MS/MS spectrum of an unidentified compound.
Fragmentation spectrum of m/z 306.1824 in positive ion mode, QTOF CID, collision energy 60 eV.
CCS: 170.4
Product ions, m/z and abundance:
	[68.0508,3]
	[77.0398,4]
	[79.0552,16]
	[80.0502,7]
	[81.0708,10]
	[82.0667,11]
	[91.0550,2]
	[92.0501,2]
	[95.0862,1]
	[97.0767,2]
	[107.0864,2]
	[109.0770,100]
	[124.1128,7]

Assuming [M+H]+, subtracting the adduct gives 306.1824 - 1.0073 = 305.1751 Da for the neutral.
Elemental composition C16H23N3O3 (+3.9 ppm, RDBE 7), picked from 17 formulas within 10 ppm.
Observed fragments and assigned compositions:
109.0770 C6H9N2+, loss of C10H15NO3
82.0667 C5H8N+, loss of C11H16N2O3
81.0708 C6H9+, loss of C10H15N3O3
80.0502 C5H6N+, loss of C11H18N2O3
79.0552 C6H7+, loss of C10H17N3O3
Annotation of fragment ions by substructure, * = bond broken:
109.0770 *Cn1nc(C)cc1C
81.0708 *C1CCCCC1*
79.0552 *C1CCCCC1*
Assigned: 1-[2-(3,5-dimethyl-1H-pyrazol-1-yl)acetyl]-octahydro-1H-indole-2-carboxylic acid / C16H23N3O3 / Cc1cc(C)n(CC(=O)N2C(C(=O)O)CC3CCCCC32)n1
